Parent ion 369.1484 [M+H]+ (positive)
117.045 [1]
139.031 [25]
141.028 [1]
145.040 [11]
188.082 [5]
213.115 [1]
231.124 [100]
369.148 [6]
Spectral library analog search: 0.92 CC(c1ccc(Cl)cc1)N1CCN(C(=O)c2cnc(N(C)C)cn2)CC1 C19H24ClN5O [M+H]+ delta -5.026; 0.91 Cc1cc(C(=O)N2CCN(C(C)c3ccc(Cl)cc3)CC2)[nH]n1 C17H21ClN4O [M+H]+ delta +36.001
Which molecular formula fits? C20H21ClN4O
Write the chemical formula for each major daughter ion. 231.124 C12H15N4O+, 188.082 C10H10N3O+, 145.040 C8H5N2O+, 139.031 C8H8Cl+
Canonical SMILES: CC(c1ccc(Cl)cc1)N1CCN(C(=O)c2ccc3cc[nH]c3n2)CC1
Instrument: Bruker timsTOF Pro 2
CE: 20 eV
Collision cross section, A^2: 192.4
